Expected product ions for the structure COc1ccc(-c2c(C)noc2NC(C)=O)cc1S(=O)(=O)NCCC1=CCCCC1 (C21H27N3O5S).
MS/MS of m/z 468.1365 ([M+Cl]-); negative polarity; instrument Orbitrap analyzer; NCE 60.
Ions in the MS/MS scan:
41.9980 53 CNO-
63.9618 18 O2S-
64.9697 18 HO2S-
79.9568 16 O3S-
108.0210 65
130.0654 13
145.0522 12
155.9878 100
156.9956 38
187.0505 13
188.0583 22
194.0271 65
305.0956 78
315.1164 41
347.1438 10 C18H23N2O3S-
